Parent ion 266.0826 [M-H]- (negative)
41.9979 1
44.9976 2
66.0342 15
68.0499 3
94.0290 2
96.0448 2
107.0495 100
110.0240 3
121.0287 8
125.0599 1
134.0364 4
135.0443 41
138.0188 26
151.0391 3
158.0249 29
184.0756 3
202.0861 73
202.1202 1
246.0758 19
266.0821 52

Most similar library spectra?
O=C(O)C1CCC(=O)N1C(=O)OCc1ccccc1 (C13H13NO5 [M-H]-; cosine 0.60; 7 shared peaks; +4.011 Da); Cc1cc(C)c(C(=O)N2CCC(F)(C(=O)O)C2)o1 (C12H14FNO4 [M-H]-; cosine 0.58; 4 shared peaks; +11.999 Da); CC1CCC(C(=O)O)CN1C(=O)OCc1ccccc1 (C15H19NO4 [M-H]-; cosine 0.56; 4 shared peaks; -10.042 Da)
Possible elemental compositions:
C9H19ClN3O2P (-1.7 ppm), C8H14F5NO3 (+1.8 ppm), C13H14FNO4 (-3.0 ppm), C8H17N3O5S (+3.7 ppm), C11H14ClN5O (+4.5 ppm); 12 CHNOPSFCl formulas within 5 ppm
Provide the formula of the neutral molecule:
C13H14FNO4
Identify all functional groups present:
carboxylic acid, carbamate, benzene ring, pyrrolidine
Give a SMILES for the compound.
O=C(O)C1CC(F)CN1C(=O)OCc1ccccc1
MS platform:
Orbitrap ID-X
Energy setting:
NCE 20%
